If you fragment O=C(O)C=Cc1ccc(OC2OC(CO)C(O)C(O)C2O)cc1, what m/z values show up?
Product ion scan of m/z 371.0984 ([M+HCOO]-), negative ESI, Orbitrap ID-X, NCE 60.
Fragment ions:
mz=119.0501 int=1.000 / mz=44.9978 int=0.071 / mz=163.0400 int=0.059
